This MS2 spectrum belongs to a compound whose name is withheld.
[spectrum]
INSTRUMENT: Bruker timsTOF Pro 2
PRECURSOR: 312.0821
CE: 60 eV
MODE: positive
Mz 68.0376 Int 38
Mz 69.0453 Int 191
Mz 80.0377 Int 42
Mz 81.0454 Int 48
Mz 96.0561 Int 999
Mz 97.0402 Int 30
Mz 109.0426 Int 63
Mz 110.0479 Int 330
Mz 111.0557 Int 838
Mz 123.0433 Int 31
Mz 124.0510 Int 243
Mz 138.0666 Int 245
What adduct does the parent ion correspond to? [M+H]+. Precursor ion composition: C13H15FN3O3S+. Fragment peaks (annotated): 138.0666 C6H8N3O+; 124.0510 C5H6N3O+; 111.0557 C5H7N2O+; 110.0479 C5H6N2O+; 96.0561 C4H6N3+. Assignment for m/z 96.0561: C4H6N3+. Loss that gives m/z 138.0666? C7H7FO2S. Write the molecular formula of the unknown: C13H14FN3O3S. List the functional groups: methoxy; aniline nitrogen; sulfonamide; benzene ring; pyrimidine; aryl fluoride. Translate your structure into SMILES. COc1cnc(N(C)S(=O)(=O)c2cccc(F)c2C)nc1.
